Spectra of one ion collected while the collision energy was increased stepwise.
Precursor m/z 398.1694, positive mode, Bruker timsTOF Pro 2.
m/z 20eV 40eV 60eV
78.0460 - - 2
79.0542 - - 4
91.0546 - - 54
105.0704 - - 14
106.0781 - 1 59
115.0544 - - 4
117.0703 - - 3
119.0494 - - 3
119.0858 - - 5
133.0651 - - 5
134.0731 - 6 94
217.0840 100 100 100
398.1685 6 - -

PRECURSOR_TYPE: [M+H]+
Formula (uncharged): C19H22F3N3O3
Structure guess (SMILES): Cc1cc(CN(C)C(=O)c2nc(C)c(C)[nH]c2=O)cc(C)c1OCC(F)(F)F
